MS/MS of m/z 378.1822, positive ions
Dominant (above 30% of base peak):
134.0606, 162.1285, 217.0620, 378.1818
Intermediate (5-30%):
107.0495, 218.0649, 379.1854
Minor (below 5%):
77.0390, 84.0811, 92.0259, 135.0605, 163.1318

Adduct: [M+H]+
Formula: C22H23N3O3
Fragments: 217.0620 C11H9N2O3+; 162.1285 C11H16N+; 107.0495 C7H7O+
Diagnostic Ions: 84.0811 = tetrahydropyridinium (piperidine type); 77.0390 = phenyl
Smiles: COc1ccc(-n2cc(O)c(C(=O)N3CCC(c4ccccc4)CC3)n2)cc1
Instrument: Bruker timsTOF Pro 2
Collision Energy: stepped 20/40/60 eV
Ccs: 199.9
